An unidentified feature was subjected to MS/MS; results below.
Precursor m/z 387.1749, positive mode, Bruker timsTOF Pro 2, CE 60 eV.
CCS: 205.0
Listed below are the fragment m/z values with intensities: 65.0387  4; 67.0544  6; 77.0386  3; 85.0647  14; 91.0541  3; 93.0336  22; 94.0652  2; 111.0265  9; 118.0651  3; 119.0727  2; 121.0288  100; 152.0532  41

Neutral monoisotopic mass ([M+H]+): 387.1749 - 1.0073 = 386.1676 Da
Elemental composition C21H26N2O3S (+3.1 ppm, RDBE 10), picked from 99 formulas within 10 ppm.
Fragment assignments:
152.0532 C8H10NS+, loss of C13H17NO3
121.0288 C7H5O2+, loss of C14H22N2OS
118.0651 C8H8N+, loss of C13H19NO3S
93.0336 C6H5O+, loss of C15H22N2O2S
85.0647 C5H9O+, loss of C16H18N2O2S
67.0544 C5H7+, loss of C16H20N2O3S
65.0387 C5H5+, loss of C16H22N2O3S
Substructure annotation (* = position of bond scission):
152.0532 *Cc1nc2c(s1)CCCC2
121.0288 *Oc1ccc(C(*)=O)cc1
93.0336 *Oc1ccc(*)cc1
85.0647 *CC1CCCO1
Structure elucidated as CN(Cc1nc2c(s1)CCCC2)C(=O)c1ccc(OCC2CCCO2)cc1; its formula is C21H26N2O3S.
